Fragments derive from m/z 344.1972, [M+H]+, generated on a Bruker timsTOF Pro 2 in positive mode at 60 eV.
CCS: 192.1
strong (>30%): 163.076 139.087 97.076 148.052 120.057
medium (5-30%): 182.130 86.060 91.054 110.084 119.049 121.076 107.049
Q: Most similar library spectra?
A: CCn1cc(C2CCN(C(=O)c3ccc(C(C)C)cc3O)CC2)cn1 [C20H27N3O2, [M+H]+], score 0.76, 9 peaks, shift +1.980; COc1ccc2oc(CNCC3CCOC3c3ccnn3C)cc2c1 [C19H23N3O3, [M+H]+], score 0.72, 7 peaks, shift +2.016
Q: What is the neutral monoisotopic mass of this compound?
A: 343.1896
Q: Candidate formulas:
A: C11H27ClFN7O2 (+0.1 ppm), C19H25N3O3 (+1.0 ppm), C11H30ClN7OS (-6.4 ppm), C14H31FNO5P (-7.2 ppm), C12H30N3O6P (+7.9 ppm); 38 CHNOPSFCl formulas within 10 ppm
Q: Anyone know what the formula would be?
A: C19H25N3O3
Q: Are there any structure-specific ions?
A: 91.054 = benzyl/tropylium
Q: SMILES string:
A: Cc1n[nH]c(C)c1C1COCCN1C(=O)c1ccc(C(C)C)cc1O
